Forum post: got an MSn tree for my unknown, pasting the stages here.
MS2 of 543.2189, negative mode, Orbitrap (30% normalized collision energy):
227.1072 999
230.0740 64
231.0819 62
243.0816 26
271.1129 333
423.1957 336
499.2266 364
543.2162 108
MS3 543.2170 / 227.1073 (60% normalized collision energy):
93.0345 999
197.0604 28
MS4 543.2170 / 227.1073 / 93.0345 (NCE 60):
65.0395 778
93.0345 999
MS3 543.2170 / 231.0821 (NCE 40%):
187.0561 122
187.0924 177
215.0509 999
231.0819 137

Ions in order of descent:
C33H32FO6-, minus C18H17FO4 gives C15H15O2-, minus C9H10O gives C6H5O-
C33H32FO6-, minus C19H20O4 gives C14H12FO2-
Question: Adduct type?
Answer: [M-H]-
Question: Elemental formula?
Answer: C33H33FO6
Question: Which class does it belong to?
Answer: Benzenoids > Benzene and substituted derivatives > Diphenylethers
Question: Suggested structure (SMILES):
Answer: CCCc1c(OCCCOc2cc(O)c(-c3ccc(F)cc3)cc2CC)cccc1Oc1ccccc1C(=O)O
Question: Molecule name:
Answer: Etalocib
